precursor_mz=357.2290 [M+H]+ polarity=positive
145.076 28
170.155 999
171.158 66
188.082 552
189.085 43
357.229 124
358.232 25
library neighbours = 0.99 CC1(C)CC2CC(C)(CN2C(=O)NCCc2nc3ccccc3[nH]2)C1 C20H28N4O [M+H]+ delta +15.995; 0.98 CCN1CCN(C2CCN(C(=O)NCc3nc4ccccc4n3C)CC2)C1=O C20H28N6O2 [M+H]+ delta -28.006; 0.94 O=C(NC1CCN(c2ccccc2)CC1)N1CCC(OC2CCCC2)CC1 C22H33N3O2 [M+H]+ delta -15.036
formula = C20H28N4O2
fragments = 188.082 C10H10N3O+, 170.155 C10H20NO+
name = N-[(4-methyl-1H-1,3-benzodiazol-2-yl)methyl]-3-(oxan-2-yl)piperidine-1-carboxamide
smiles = Cc1cccc2[nH]c(CNC(=O)N3CCCC(C4CCCCO4)C3)nc12
instrument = Bruker timsTOF Pro 2
collision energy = 20 eV
ccs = 193.3
